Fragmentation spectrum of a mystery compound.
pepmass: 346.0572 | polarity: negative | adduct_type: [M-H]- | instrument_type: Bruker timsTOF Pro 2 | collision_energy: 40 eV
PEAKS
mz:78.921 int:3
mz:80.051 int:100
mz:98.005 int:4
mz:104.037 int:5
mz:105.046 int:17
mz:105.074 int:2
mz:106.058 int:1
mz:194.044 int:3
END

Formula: C16H18BrN3O
Smiles: Cc1[nH]ccc1C(=O)NC1CCN(c2ccccc2Br)C1
